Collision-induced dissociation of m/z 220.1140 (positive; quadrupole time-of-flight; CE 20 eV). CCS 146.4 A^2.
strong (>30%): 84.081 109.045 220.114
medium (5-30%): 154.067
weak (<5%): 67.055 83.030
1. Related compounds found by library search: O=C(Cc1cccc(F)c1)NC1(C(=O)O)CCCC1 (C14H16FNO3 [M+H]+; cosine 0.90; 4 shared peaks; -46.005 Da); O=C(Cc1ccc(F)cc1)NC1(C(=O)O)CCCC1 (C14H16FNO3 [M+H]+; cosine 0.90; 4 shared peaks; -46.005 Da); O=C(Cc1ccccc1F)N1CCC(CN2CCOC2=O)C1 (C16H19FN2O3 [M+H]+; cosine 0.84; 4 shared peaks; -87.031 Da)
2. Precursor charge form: [M+H-CH3OH]+
3. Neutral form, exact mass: 251.1322
4. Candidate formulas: C7H18FN7S (+0.4 ppm), C11H19F2NO3 (-1.4 ppm), C14H18FNO2 (+3.1 ppm), C9H19ClFN5 (+6.5 ppm); 7 CHNOPSFCl formulas within 10 ppm
5. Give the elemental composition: C14H18FNO2
6. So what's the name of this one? 2-(3-fluorophenyl)-N-[(1R,2S)-2-(methoxymethyl)cyclobutyl]acetamide
7. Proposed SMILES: COCC1CCC1NC(=O)Cc1cccc(F)c1
